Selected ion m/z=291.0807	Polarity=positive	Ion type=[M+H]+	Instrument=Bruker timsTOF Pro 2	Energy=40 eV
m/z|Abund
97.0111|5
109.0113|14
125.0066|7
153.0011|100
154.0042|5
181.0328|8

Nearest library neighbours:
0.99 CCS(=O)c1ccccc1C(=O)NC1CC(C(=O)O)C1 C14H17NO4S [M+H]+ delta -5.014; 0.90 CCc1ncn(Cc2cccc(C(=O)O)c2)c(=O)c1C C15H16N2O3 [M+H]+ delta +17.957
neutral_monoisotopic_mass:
290.0725
Which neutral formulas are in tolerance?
C9H17F2O6P (+1.2 ppm), C14H14N2O3S (+3.1 ppm), C12H11FN6S (-5.4 ppm), C6H19ClN6OS2 (-5.5 ppm), C14H14F4S (-6.2 ppm); 54 CHNOPSFCl formulas within 10 ppm
Chemical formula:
C14H14N2O3S
Top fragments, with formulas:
181.0328 C9H9O2S+; 153.0011 C7H5O2S+; 109.0113 C6H5S+
Resolved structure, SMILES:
CCS(=O)c1ccccc1C(=O)Nc1ncccc1O
